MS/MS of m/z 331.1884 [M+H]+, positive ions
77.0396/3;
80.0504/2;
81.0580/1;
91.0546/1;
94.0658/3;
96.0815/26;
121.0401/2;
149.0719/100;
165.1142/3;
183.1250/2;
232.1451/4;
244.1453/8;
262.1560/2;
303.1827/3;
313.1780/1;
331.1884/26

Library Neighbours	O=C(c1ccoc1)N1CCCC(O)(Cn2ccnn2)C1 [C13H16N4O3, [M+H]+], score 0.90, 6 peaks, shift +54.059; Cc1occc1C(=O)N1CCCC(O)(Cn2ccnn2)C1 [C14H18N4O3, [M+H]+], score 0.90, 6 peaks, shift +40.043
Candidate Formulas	C16H22N6O2 (+2.1 ppm), C16H30N2OS2 (+3.5 ppm), C10H24F2N6O4 (-4.8 ppm), C11H20F2N10 (-8.9 ppm); 37 CHNOPSFCl formulas within 10 ppm
Formula	C16H22N6O2
Rdbe	9
Groups	amide; alcohol; piperidine; pyrazole
Smiles	O=C(c1[nH]nc2c1CCCC2)N1CCCC(O)(Cn2ccnn2)C1
Instrument	Bruker timsTOF Pro 2
Collision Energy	20/40/60 eV combined
Ccs	174.9
